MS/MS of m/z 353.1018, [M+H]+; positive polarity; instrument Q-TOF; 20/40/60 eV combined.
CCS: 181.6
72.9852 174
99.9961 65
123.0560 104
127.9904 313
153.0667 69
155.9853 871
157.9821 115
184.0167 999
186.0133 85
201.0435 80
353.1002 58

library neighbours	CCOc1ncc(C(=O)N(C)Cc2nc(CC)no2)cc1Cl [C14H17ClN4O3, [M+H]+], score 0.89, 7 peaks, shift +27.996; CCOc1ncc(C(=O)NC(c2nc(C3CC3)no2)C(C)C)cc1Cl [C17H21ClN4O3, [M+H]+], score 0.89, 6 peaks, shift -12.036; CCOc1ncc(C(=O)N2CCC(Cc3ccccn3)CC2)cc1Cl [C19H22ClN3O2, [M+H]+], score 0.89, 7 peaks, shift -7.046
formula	C15H17ClN4O4
fragments	201.0435 C8H10ClN2O2+; 184.0167 C8H7ClNO2+; 155.9853 C6H3ClNO2+; 153.0667 C7H9N2O2+; 127.9904 C5H3ClNO+; 123.0560 C6H7N2O+; 99.9961 C4H3ClN+
rdbe	9
groups	amide, pyridine, aryl chloride
smiles	CCOc1ncc(C(=O)NC2(c3ncon3)CCOCC2)cc1Cl
